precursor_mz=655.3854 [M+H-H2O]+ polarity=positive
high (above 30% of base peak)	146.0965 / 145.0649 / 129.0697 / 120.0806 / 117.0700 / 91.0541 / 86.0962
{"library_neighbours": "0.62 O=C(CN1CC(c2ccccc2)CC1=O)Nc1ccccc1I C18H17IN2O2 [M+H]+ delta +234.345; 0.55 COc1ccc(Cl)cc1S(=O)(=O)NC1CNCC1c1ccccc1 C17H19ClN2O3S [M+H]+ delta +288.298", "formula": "C39H52N4O6", "fragments": "129.0697 C10H9+; 120.0806 C8H10N+; 86.0962 C5H12N+", "diagnostic_ions": "120.0806 = phenylalanine immonium; 91.0541 = benzyl/tropylium; 86.0962 = leucine/isoleucine immonium", "class": "Organic acids and derivatives > Peptidomimetics > Hybrid peptides", "smiles": "CC(C)CC(NC(=O)C(Cc1ccccc1)CC(O)C(Cc1ccccc1)NC(=O)OC(C)(C)C)C(=O)NC(Cc1ccccc1)C(N)=O", "instrument": "Orbitrap ID-X", "collision_energy": "NCE 60"}
